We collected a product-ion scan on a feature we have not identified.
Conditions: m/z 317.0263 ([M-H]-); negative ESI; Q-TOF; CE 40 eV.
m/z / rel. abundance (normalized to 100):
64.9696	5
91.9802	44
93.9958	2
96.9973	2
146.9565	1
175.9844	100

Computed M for [M-H]-: 317.0263 + 1.0073 = 318.0336
Taking C11H14N2O5S2 from the 91 candidates at 10 ppm (-2.6 ppm error, RDBE 6).
Peak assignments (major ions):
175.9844 C5H6NO2S2-, loss of C6H7NO3
91.9802 CH2NO2S-, loss of C10H11NO3S
64.9696 HO2S-, loss of C11H12N2O3S
Fragment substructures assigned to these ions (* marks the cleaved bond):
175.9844 *c1cc(S(=O)(=O)NC)cs1
91.9802 *S(=O)(=O)NC
All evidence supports C11H14N2O5S2 with the connectivity CNS(=O)(=O)c1csc(C(=O)N2CCC(C(=O)O)C2)c1.
